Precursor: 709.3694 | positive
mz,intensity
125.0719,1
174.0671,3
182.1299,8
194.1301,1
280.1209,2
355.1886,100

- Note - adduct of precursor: [2M+H]+
- exact_mass_neutral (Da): 354.1804
- What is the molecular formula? C18H22N6O2
- Key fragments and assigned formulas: 355.1886 C18H23N6O2+, 182.1299 C9H16N3O+, 174.0671 C9H8N3O+
- Structural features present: tertiary amine; benzene ring; morpholine; pyrazole; pyrimidine
- Connectivity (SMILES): CN1CCOC(CNc2nc3ccccc3c(=O)[nH]2)C1c1ccnn1C
- MS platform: Bruker timsTOF Pro 2
- CE: 40 eV
- CCS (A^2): 265.9
